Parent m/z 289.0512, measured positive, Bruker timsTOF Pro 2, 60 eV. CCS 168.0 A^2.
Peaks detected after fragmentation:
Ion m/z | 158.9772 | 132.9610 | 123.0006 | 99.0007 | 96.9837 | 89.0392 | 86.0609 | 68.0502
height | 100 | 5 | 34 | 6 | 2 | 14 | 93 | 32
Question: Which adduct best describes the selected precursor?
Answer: [M+H]+
Question: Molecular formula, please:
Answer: C12H14Cl2N2O2
Question: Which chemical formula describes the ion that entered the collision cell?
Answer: C12H15Cl2N2O2+
Question: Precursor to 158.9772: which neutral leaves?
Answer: C5H10N2O2
Question: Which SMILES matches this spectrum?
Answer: O=C(NCc1ccc(Cl)cc1Cl)C1CC(O)CN1
Question: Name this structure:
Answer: N-[(2,4-dichlorophenyl)methyl]-4-hydroxypyrrolidine-2-carboxamide
